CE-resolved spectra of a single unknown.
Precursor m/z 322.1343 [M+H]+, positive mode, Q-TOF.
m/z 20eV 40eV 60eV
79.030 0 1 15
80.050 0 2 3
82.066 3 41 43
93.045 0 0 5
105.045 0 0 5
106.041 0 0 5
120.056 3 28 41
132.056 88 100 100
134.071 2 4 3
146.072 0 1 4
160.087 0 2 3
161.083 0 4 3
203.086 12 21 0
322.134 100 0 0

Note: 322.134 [C14H20N5O2S+] is the top peak at low CE, replaced by 132.056 [C7H6N3+] once the energy is high.
fragments: 203.086 C8H15N2O2S+, 132.056 C7H6N3+, 120.056 C6H6N3+, 82.066 C5H8N+
formula: C14H19N5O2S
smiles: O=S(=O)(NC1CC1)C1CCN(Cc2cnc3cnccn23)C1
